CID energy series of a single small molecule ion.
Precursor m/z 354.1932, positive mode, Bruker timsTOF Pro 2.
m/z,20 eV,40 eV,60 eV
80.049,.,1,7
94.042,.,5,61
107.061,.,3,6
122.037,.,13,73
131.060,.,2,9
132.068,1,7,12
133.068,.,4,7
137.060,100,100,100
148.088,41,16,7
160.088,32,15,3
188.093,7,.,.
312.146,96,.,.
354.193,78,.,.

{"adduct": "[M+H]+", "fragments": "312.146 C16H18N5O2+; 137.060 C8H9O2+", "formula": "C19H23N5O2", "smiles": "COc1cc(CNc2cccc(-n3nnnc3C)c2)ccc1OC(C)C"}
